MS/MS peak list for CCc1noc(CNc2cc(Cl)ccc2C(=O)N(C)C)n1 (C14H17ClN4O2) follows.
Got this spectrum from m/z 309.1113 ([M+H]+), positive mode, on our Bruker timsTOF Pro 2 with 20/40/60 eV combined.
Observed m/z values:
75.023:7[C6H3+] 102.034:14[C7H4N+] 111.000:23[C6H4Cl+] 138.011:10[C7H5ClN+] 138.995:9[C7H4ClO+] 166.006:100[C8H5ClNO+] 211.064:8[C10H12ClN2O+] 236.059:3[C11H11ClN3O+] 264.054:57[C12H11ClN3O2+] 309.111:4[C14H18ClN4O2+]
